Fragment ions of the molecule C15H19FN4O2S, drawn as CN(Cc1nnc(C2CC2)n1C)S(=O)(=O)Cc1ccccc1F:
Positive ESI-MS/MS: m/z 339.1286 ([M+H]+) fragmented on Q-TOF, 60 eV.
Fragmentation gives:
# >30%
109.045 [C7H6F+]
# 5-30%
83.029 / 122.071 [C6H8N3+] / 124.087 [C6H10N3+] / 136.087 [C7H10N3+] / 151.098
# <5%
68.049 / 81.045 [C4H5N2+] / 82.065 / 165.114 [C8H13N4+]
